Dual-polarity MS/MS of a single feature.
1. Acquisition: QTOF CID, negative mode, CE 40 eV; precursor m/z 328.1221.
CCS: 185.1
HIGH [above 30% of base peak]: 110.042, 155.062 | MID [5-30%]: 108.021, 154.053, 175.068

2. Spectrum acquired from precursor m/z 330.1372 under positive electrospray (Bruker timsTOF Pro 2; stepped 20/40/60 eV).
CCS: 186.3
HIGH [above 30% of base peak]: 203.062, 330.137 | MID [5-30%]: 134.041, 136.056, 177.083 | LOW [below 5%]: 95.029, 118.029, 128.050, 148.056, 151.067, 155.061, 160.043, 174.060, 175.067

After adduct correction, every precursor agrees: 329.1294 from 328.1221 as [M-H]-, 329.1299 from 330.1372 as [M+H]+.
Give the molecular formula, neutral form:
C16H16FN5O2
Annotated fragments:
from the [M+H]+ precursor, 203.062 C11H8FN2O+; 177.083 C10H10FN2+; 175.067 C10H8FN2+; 155.061 C10H7N2+; 95.029 C6H4F+
Structure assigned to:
1-(2-fluorophenyl)-N-[1-(2-hydroxyethyl)-1H-pyrazol-4-yl]-5-methyl-1H-pyrazole-4-carboxamide
Structure, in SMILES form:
Cc1c(C(=O)Nc2cnn(CCO)c2)cnn1-c1ccccc1F
